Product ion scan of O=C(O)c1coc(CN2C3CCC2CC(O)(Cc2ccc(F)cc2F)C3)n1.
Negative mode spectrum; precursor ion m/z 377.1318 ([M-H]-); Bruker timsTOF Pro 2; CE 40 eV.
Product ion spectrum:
97.041 / 100;
127.036 / 24;
146.041 / 3;
148.057 / 5;
189.058 / 6;
285.143 / 13;
313.137 / 72;
333.143 / 39
Collision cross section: 185.0
